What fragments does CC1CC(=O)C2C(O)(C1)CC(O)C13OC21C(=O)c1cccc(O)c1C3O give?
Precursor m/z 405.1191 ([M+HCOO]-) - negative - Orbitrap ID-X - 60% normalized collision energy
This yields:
	pic 44.9978 intensité 116
	pic 72.9927 intensité 782
	pic 93.0342 intensité 177
	pic 121.0292 intensité 134
	pic 147.0811 intensité 131
	pic 175.0759 intensité 422
	pic 209.0601 intensité 278
	pic 235.1116 intensité 106
	pic 237.0549 intensité 130
	pic 249.0908 intensité 318
	pic 251.1067 intensité 188
	pic 253.0500 intensité 153
	pic 262.0627 intensité 130
	pic 265.0858 intensité 279
	pic 267.1014 intensité 1000
	pic 277.0857 intensité 563
	pic 279.1016 intensité 484
	pic 295.0960 intensité 349
	pic 305.0801 intensité 183
	pic 323.0909 intensité 148
